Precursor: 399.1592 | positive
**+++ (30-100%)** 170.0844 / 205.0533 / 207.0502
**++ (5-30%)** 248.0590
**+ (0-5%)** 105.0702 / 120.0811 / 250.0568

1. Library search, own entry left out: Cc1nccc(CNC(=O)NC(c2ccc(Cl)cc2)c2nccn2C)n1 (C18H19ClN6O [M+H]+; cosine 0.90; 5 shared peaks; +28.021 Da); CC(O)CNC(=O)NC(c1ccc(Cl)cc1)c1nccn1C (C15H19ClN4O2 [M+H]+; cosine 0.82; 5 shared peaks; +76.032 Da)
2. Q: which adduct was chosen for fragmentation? [M+H]+
3. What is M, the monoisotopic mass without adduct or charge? 398.1510
4. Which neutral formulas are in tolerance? C24H24F2OS (+0.8 ppm), C21H23ClN4O2 (+2.4 ppm), C16H20F6N4O (-5.5 ppm), C12H26ClF3N4O5 (-6.2 ppm); 135 CHNOPSFCl formulas within 10 ppm
5. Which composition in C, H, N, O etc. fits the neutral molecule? C21H23ClN4O2
6. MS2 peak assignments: 248.0590 C12H11ClN3O+; 205.0533 C11H10ClN2+; 170.0844 C11H10N2+; 105.0702 C8H9+
7. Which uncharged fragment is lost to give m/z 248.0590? C9H13NO
8. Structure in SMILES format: COCc1ccccc1CNC(=O)NC(c1ccc(Cl)cc1)c1nccn1C
9. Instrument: Bruker timsTOF Pro 2
10. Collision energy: 40 eV
11. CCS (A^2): 189.6
